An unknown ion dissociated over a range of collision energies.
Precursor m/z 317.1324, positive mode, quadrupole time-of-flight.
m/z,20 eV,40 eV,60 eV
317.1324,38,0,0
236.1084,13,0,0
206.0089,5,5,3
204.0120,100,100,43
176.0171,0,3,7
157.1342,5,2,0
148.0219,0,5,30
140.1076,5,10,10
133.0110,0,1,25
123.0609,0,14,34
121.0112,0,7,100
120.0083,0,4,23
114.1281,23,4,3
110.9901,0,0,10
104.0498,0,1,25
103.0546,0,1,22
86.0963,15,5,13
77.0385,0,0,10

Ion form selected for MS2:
[M+H]+
Which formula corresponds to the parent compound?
C17H20N2O2S
Report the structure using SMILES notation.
CCC1CCCCN1C(=O)c1ccc(-c2cccs2)[nH]c1=O
Which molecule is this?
3-(2-ethylpiperidine-1-carbonyl)-6-(thiophen-2-yl)-1,2-dihydropyridin-2-one
